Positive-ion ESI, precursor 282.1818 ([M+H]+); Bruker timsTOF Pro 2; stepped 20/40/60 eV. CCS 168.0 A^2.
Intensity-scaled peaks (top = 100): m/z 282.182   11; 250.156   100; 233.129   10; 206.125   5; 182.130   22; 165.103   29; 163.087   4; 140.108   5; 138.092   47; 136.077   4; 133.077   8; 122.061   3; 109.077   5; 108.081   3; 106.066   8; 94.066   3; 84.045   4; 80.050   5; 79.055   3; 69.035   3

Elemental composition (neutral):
C14H23N3O3
Output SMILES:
COC(CN1CCC(c2noc(C3CC3)n2)CC1)OC
